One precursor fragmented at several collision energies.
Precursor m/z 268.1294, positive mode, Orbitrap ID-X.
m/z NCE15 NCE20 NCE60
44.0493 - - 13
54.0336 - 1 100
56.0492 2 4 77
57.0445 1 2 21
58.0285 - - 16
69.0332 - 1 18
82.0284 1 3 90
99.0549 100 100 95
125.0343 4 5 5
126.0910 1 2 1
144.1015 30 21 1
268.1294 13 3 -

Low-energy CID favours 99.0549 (C4H7N2O+), whereas high-energy CID favours 54.0336 (C3H4N+).
Adduct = [M+H]+
Formula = C12H17N3O4
Smiles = Cc1cc(NC(=O)NCC2CC3COCC3O2)on1
